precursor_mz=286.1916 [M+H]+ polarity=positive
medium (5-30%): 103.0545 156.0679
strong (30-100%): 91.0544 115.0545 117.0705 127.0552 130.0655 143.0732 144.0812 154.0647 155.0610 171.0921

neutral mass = 285.1841
candidate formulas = C9H25ClFN7 (-0.3 ppm), C17H23N3O (+0.7 ppm), C15H28NO2P (-5.1 ppm), C7H24FN9S (-5.7 ppm), C16H28ClNO (-5.7 ppm); 10 CHNOPSFCl formulas within 10 ppm
formula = C17H23N3O
fragments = 171.0921 C11H11N2+; 156.0679 C10H8N2+; 155.0610 C10H7N2+; 154.0647 C11H8N+; 91.0544 C7H7+
groups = alcohol; secondary amine; benzene ring; pyrazole
smiles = C(NC1CCC(O)CC1)c1c[nH]nc1-c1ccc(C)cc1
instrument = Bruker timsTOF Pro 2
collision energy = 60 eV
ccs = 169.5
